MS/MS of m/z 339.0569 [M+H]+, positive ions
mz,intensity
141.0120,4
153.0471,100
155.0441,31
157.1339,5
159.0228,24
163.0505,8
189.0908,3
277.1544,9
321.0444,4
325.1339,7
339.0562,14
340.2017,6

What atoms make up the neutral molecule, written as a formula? C15H15ClN2O3S. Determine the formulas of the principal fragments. 321.0444 C15H14ClN2O2S+, 153.0471 C9H10Cl+, 141.0120 C5H5N2OS+. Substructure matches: carboxylic acid; amide; benzene ring; thiazole; aryl chloride. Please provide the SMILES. CC(C)(C(=O)NCc1nc(C(=O)O)cs1)c1ccc(Cl)cc1. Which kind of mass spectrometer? Bruker timsTOF Pro 2. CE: 20 eV. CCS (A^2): 178.9.
